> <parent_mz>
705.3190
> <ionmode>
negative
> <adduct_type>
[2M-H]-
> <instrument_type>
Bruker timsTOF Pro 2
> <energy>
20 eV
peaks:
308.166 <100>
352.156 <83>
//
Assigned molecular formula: C21H23NO4
Fragment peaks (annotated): 352.156 C21H22NO4-, 308.166 C20H22NO2-
SMILES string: CCOc1ccc(CC(=O)N2CCC(C(=O)O)(c3ccccc3)C2)cc1
Give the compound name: 1-[2-(4-ethoxyphenyl)acetyl]-3-phenylpyrrolidine-3-carboxylic acid
